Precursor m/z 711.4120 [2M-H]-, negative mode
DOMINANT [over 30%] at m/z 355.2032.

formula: C21H28N2O3
precursor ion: C42H55N4O6-
fragments: 355.2032 C21H27N2O3-
instrument: Bruker timsTOF Pro 2
collision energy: 40 eV
ccs: 259.0
